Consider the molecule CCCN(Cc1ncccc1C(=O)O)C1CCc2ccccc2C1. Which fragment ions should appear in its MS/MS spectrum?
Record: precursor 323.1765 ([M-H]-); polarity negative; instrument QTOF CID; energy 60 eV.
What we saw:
(78.0357, 100)
(92.0512, 33)
(105.0453, 24)
(106.0536, 6)
(117.0447, 7)
(119.0606, 4)
(147.0916, 4)
CCS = 182.6
